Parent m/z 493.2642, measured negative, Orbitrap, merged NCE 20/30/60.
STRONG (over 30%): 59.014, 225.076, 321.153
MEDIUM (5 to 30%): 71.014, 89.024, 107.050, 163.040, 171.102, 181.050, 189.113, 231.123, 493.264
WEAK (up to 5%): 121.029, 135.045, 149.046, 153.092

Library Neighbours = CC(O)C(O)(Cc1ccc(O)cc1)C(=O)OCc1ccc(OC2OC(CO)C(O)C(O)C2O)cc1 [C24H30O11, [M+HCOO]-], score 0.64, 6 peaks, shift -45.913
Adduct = [M-H]-
Formula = C23H42O11
Fragments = 321.153 C14H25O8-; 225.076 C11H13O5-; 171.102 C9H15O3-; 107.050 C7H7O-; 59.014 C2H3O2-
Rdbe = 3
Smiles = CCC(C)C(CC(O)CC(=O)O)OC(=O)CC(O)CC(OC1OC(CO)C(O)C1O)C(C)CC
